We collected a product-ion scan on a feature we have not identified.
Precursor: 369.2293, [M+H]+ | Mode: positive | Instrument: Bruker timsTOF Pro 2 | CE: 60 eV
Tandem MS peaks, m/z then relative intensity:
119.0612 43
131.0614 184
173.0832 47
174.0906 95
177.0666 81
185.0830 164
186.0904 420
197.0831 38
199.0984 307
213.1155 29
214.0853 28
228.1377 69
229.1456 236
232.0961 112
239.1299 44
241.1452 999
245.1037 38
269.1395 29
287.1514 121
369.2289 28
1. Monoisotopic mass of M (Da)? 368.2212
2. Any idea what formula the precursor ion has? C21H29N4O2+
3. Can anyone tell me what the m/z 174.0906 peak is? C11H12NO+
4. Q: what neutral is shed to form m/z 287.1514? C6H10
5. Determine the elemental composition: C21H28N4O2
6. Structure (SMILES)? O=C(COC1CCCCC1)Nc1ccc(-c2nnc3n2CCCCC3)cc1
7. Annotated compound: 2-(cyclohexyloxy)-N-(4-{5H,6H,7H,8H,9H-[1,2,4]triazolo[4,3-a]azepin-3-yl}phenyl)acetamide
